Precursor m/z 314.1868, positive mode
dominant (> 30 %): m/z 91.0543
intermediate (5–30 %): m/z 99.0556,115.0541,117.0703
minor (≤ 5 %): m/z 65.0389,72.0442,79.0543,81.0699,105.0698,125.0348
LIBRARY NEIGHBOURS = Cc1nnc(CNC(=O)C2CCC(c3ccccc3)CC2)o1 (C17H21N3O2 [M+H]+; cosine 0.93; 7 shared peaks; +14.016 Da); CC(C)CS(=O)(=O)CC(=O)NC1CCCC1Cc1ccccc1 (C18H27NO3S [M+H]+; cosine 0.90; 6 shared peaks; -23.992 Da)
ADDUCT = [M+H]+
FORMULA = C18H23N3O2
FRAGMENTS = 117.0703 C9H9+, 115.0541 C9H7+, 99.0556 C4H7N2O+, 91.0543 C7H7+, 81.0699 C6H9+, 65.0389 C5H5+
DIAGNOSTIC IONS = 91.0543 = benzyl/tropylium
SMILES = C(=O)(Nc1cc(C)on1)N(C)C1CCC(c2ccccc2)CC1
NAME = 1-methyl-3-(5-methyl-1,2-oxazol-3-yl)-1-(4-phenylcyclohexyl)urea
INSTRUMENT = Bruker timsTOF Pro 2
COLLISION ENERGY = 60 eV
CCS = 182.5
